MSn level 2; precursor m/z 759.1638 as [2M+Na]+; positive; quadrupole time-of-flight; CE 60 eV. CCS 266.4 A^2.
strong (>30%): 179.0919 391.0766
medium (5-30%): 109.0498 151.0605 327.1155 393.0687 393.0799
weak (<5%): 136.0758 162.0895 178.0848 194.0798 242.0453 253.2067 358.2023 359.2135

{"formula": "C16H20N2O4S2", "smiles": "CC(C(=O)NCC1CCCO1)S(=O)(=O)Cc1nc2ccccc2s1"}
